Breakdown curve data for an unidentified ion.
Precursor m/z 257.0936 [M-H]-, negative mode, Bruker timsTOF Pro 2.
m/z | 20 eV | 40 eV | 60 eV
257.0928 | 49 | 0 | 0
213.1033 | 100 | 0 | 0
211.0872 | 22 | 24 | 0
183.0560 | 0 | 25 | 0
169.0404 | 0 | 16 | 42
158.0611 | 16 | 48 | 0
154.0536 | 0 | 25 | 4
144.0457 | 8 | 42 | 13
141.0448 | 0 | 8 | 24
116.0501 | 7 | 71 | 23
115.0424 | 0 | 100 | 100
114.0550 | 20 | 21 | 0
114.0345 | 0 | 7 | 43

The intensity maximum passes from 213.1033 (C13H13N2O-) at low energy to 115.0424 (C8H5N-) at high energy.
FORMULA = C14H14N2O3
SMILES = O=C(O)CN(C(=O)c1ccc2[nH]ccc2c1)C1CC1
